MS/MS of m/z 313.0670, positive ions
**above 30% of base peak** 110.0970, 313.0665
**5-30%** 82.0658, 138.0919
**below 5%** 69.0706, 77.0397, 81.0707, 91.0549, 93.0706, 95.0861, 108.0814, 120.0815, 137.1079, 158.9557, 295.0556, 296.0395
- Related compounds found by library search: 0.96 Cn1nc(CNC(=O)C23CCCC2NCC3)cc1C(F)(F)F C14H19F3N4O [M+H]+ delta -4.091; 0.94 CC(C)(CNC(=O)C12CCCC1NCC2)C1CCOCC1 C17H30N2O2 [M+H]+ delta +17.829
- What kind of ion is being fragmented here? [M+H]+
- Predicted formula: C12H17BrN4O
- Which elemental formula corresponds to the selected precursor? C12H18BrN4O+
- Neutral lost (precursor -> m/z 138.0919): C4H6BrN3
- Putative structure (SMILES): C1CCC2NCCC12C(=O)NCc1[nH]ncc1Br
- Instrument: Bruker timsTOF Pro 2
- Which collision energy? stepped 20/40/60 eV
- Collision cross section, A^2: 168.5
